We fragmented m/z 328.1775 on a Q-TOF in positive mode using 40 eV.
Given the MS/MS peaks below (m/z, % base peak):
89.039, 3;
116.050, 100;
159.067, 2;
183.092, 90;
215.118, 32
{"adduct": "[M+H]+", "formula": "C17H21N5O2", "smiles": "CCn1c(C2CC(OC)CN2Cc2cccc(C#N)c2)n[nH]c1=O"}
